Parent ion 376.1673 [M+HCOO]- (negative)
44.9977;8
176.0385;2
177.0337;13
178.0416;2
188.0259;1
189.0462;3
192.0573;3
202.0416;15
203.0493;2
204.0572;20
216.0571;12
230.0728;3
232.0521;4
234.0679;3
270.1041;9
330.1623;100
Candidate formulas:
C18H22FN3O2 (-1.5 ppm), C13H25N5O3S (+3.9 ppm), C15H23F2N3O3 (-5.0 ppm); 18 CHNOPSFCl formulas within 5 ppm
Neutral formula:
C18H22FN3O2
Top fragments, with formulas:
330.1623 C18H21FN3O2-
What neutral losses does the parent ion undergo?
CH2O2 (formic acid from the adduct) to 330.1623
How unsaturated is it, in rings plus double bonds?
9
Proposed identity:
8-fluoro-7-methoxy-N-{6-oxaspiro[4.5]decan-9-yl}quinazolin-4-amine
Identify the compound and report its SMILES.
COc1ccc2c(NC3CCOC4(CCCC4)C3)ncnc2c1F
Instrument:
Orbitrap ID-X
Energy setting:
stepped or merged NCE 15/20/60
